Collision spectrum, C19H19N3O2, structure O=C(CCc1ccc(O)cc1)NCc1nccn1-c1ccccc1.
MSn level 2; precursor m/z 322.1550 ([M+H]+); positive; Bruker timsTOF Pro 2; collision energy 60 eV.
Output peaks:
strong (>30%): 157.0765 [C10H9N2+] 156.0689 [C10H8N2+] 130.0659 [C9H8N+] 107.0500 [C7H7O+]
medium (5-30%): 103.0552 [C8H7+] 77.0395 [C6H5+] 116.0506 [C8H6N+] 155.0614 [C10H7N2+] 104.0503 117.0575 [C8H7N+]
weak (<5%): 79.0547 [C6H7+] 90.0478 [C7H6+] 89.0395 [C7H5+] 142.0532 [C9H6N2+]
Collision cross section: 171.5
